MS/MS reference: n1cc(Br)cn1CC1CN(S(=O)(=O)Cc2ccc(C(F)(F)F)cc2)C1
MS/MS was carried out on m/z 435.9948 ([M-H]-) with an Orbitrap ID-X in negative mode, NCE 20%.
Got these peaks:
# >30%
63.9618 [O2S-] 159.0419 435.9942 [C15H14BrF3N3O2S-]
# 5-30%
64.9696 [HO2S-] 144.9398 186.0525 223.0034 276.9517 291.9381
# <5%
250.0159 [C9H7F3NO2S-]
